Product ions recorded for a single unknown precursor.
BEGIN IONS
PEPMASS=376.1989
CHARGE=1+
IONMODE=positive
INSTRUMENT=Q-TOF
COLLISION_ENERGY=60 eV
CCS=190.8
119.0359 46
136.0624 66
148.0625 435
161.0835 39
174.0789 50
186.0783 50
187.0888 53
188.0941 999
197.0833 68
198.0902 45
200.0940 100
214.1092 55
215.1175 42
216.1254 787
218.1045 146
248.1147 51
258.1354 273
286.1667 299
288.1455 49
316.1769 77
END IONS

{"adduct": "[M+H]+", "formula": "C18H25N5O4", "smiles": "COC(=O)C1(C)CCCN(c2ncnc3c2ncn3CC2(CO)COC2)C1"}
